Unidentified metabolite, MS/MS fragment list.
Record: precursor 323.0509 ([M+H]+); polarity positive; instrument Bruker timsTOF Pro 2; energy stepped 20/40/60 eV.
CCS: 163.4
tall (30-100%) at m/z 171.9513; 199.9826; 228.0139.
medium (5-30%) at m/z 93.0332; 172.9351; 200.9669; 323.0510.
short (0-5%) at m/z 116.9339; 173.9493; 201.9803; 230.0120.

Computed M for [M+H]+: 323.0509 - 1.0073 = 322.0436
The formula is C13H15BrN4O (+2.2 ppm, RDBE 8).
Explaining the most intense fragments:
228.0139 C8H11BrN3+, loss of C5H5NO
200.9669 C6H6BrN2O+, loss of C7H10N2
199.9826 C6H7BrN3+, loss of C7H9NO
172.9351 C4H2BrN2O+, loss of C9H14N2
Pieces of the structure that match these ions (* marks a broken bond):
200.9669 *C(=O)c1c(Br)cnn1CC
172.9351 *C(=O)c1c(Br)cnn1*
Confirmed: CCN(C(=O)c1c(Br)cnn1CC)c1ccncc1 (C13H15BrN4O).
